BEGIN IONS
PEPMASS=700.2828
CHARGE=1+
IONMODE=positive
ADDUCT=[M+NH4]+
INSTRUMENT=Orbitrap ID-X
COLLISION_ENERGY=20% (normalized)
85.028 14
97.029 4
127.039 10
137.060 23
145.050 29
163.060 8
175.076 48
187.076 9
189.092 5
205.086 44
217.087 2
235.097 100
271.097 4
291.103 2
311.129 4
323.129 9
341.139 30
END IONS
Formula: C32H42O16
Class: Lignan glycosides
Smiles: COc1cc(C2OCC3C(c4ccc(OC5OC(CO)C(O)C(O)C5O)c(OC)c4)OCC23)ccc1OC1OC(CO)C(O)C(O)C1O
Name: Pinoresinol diglucoside
Reported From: Eucommia ulmoides, Sedum sarmentosum and 1 more
